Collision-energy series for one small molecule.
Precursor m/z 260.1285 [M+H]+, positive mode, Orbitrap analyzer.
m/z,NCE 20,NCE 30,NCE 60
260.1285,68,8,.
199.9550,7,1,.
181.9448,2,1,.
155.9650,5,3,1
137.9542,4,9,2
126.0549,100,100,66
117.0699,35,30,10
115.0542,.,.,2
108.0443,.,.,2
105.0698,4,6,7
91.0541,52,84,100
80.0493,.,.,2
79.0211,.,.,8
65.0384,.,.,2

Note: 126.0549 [C6H8NO2+] is the top peak at low CE, replaced by 91.0541 [C7H7+] once the energy is high.
1. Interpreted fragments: 126.0549 C6H8NO2+, 117.0699 C9H9+, 91.0541 C7H7+
2. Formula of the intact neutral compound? C15H17NO3
3. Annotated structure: c1cn(C(CO)Cc2ccccc2)c(C)c(O)c1=O
